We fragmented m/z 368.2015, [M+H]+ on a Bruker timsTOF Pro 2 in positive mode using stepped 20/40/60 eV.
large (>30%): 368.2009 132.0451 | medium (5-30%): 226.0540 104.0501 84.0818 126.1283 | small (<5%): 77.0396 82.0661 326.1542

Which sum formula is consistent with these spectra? C18H29N3O3S
Which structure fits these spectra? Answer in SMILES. CCS(=O)(=O)NCc1ccc(C(=O)NC2CN(C(C)C)CC2C)cc1
